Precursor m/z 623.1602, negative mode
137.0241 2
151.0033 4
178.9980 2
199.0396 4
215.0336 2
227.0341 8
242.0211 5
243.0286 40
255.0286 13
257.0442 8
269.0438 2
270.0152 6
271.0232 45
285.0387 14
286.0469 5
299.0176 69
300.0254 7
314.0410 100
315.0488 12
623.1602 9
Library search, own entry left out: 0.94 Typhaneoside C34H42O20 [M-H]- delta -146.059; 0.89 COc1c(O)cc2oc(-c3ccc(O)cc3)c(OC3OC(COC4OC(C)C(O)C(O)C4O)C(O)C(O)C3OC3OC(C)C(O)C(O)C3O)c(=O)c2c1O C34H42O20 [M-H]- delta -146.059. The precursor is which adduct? [M-H]-. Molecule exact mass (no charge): 624.1690. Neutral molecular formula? C28H32O16. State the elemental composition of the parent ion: C28H31O16-. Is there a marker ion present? 151.0033 = flavonoid A-ring RDA ion (1,3A-). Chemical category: Phenylpropanoids and polyketides > Flavonoids > Flavonoid glycosides. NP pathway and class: Shikimates and Phenylpropanoids / Flavonoids / Flavonols. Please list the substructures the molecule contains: phenol; alcohol; methoxy; glycoside; benzene ring. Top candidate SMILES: COc1cc(-c2oc3cc(O)cc(O)c3c(=O)c2OC2OC(CO)C(O)C(O)C2OC2OC(C)C(O)C(O)C2O)ccc1O. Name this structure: Isorhamnetin 3-neohesperidoside. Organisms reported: Calendula officinalis, Zea mays. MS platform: Orbitrap ID-X. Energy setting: merged NCE 20/45/60.
